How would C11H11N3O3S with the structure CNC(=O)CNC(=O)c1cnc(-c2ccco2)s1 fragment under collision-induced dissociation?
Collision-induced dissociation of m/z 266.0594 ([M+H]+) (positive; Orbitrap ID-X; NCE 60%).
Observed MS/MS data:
150.001/100
110.990/84
124.021/62
151.032/39
207.022/39
94.029/29
179.027/29
122.006/19
151.009/18
135.055/16
177.996/15
152.016/15
136.022/14
114.001/14
56.979/14
80.049/12
